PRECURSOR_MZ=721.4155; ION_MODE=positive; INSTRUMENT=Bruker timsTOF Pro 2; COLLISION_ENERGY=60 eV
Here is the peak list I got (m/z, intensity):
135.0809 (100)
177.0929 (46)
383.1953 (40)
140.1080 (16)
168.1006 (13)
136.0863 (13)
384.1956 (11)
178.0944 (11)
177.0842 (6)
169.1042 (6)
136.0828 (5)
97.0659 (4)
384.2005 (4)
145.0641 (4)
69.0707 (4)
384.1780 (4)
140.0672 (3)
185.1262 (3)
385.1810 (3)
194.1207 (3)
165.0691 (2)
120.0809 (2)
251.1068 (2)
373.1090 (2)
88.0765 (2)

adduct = [2M+H]+
formula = C20H28N2O4
smiles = COC(=O)CC(NC(=O)C(C)NC(=O)C1CCCC1)c1ccc(C)cc1
